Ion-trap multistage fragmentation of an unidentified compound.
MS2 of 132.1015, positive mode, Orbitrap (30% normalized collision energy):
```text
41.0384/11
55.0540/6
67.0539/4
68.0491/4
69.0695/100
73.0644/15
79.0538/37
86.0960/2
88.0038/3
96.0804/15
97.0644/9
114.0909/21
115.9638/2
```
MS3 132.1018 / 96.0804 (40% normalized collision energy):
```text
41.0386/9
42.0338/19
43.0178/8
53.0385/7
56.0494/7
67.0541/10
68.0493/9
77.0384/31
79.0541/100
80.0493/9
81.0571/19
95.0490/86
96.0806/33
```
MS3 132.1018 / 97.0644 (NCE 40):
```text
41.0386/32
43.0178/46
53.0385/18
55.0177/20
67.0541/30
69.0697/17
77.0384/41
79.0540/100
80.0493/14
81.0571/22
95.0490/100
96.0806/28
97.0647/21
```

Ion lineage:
C6H14NO2+, minus H4O2 gives C6H10N+
C6H14NO2+, minus H5NO gives C6H9O+
ADDUCT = [M+H]+
FORMULA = C6H13NO2
SMILES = NCCCCCC(=O)O
NAME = 6-aminohexanoic acid
